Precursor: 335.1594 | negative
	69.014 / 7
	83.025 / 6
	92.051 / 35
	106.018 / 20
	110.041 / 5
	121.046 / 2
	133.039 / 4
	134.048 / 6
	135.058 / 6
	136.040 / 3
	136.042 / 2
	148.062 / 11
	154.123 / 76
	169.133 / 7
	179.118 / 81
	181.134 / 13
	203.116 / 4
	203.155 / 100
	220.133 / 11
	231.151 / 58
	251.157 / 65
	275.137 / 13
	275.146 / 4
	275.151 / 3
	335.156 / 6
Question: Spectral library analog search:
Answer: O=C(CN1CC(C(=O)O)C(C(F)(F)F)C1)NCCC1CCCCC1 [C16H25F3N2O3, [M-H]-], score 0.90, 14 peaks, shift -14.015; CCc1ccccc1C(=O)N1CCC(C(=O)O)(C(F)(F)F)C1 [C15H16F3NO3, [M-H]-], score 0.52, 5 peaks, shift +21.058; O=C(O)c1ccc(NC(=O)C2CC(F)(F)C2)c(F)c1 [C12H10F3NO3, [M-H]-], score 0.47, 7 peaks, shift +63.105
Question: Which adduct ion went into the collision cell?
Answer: [M-H]-
Question: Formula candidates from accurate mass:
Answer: C17H27ClF2O2 (-0.3 ppm), C15H23F3N2O3 (+1.8 ppm), C15H26ClF5 (+7.0 ppm), C13H22F6N2O (+9.1 ppm), C18H20N6O (-9.5 ppm); 41 CHNOPSFCl formulas within 10 ppm
Question: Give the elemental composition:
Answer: C15H23F3N2O3
Question: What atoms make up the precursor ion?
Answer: C15H22F3N2O3-
Question: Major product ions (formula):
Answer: 220.133 C13H18NO2-, 203.155 C13H19N2-, 181.134 C10H17N2O-, 179.118 C10H15N2O-, 154.123 C9H16NO-
Question: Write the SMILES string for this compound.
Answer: O=C(CN1CC(C(=O)O)C(C(F)(F)F)C1)NCC1CCCCC1
Question: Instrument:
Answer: Bruker timsTOF Pro 2
Question: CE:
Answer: 40 eV
Question: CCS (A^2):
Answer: 176.2
